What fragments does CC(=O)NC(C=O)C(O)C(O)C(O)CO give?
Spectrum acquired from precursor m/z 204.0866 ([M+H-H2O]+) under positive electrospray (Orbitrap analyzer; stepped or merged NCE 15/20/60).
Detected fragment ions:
[43.0177,0.16] / [53.0383,0.17] / [56.0492,0.15] / [60.0441,0.32] / [68.0491,0.12] / [69.0331,0.17] / [70.0648,0.14] / [80.0490,0.13] / [81.0331,0.13] / [84.0440,0.52] / [96.0440,0.43] / [97.0280,0.11] / [98.0597,0.27] / [126.0545,0.89] / [127.0385,0.08] / [138.0546,0.79] / [144.0652,1.00] / [168.0653,0.20] / [186.0757,0.38] / [204.0864,0.12]
